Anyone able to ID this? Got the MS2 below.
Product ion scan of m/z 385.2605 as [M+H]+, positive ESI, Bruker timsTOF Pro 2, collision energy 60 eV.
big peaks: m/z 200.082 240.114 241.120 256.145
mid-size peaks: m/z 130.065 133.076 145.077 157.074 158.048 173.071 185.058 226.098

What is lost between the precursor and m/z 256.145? C7H15NO
What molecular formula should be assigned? C22H32N4O2
Anyone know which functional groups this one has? methoxy; urea; benzene ring; piperidine; pyrazole
Which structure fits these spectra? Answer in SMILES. COCC1CCCN(C(=O)Nc2cc(C(C)(C)C)nn2-c2ccccc2C)C1
